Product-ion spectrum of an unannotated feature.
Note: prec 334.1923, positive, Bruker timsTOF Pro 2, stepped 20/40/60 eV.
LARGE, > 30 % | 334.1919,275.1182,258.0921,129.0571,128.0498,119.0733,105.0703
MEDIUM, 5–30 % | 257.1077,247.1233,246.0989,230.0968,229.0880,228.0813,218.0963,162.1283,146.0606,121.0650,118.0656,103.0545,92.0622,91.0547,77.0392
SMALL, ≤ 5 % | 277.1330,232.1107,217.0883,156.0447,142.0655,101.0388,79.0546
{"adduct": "[M+H]+", "formula": "C21H23N3O", "smiles": "CCN(C)Cc1cccc(CNC(=O)c2nccc3ccccc23)c1", "name": "N-[(3-{[ethyl(methyl)amino]methyl}phenyl)methyl]isoquinoline-1-carboxamide"}
